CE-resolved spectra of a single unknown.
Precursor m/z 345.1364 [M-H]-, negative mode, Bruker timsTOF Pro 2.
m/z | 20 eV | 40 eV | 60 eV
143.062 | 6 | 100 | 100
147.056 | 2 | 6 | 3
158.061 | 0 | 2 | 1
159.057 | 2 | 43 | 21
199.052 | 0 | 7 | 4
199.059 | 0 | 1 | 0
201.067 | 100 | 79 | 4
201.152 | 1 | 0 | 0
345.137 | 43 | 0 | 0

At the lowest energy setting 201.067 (C11H9N2O2-) is the base peak; at the highest, 143.062 (C9H7N2-) is.
- Which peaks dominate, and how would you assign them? 201.067 C11H9N2O2-; 159.057 C9H7N2O-; 143.062 C9H7N2-
- What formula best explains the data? C20H18N4O2
- Tentative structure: Cc1[nH]c(=O)c(C#N)c(C)c1CCC(=O)Nc1cccc2cccnc12
